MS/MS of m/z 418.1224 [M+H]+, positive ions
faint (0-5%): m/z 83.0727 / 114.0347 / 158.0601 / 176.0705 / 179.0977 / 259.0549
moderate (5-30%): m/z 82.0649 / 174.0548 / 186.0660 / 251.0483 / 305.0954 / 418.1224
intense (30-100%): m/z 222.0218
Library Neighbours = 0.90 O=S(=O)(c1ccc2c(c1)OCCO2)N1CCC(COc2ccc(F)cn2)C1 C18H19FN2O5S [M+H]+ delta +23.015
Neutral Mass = 417.1159
Formula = C20H20FN3O4S
Fragments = 305.0954 C15H17N2O3S+, 251.0483 C11H11N2O3S+, 222.0218 C10H8NO3S+
Smiles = Cc1nc(-c2ccc(S(=O)(=O)N3CCC(COc4ccc(F)cn4)C3)cc2)co1
Name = 5-fluoro-2-({1-[4-(2-methyl-1,3-oxazol-4-yl)benzenesulfonyl]pyrrolidin-3-yl}methoxy)pyridine
Instrument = Orbitrap ID-X
Collision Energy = NCE 30%
